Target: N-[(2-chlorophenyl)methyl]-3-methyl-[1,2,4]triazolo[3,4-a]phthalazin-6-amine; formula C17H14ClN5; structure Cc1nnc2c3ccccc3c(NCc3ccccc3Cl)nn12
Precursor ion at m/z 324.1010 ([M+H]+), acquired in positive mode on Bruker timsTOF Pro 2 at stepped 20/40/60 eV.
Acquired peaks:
msms = [
    (77.039,3),
    (89.039,3),
    (103.042,10),
    (125.016,29),
    (129.045,11),
    (140.027,4),
    (185.083,5),
    (198.078,2),
    (199.086,22),
    (324.102,100)
]
